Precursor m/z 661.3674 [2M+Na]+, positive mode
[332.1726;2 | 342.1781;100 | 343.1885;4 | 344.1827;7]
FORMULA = C17H25N3O3
PRECURSOR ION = C34H50N6NaO6+
RDBE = 7
INSTRUMENT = Bruker timsTOF Pro 2
COLLISION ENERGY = 20 eV
CCS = 259.7
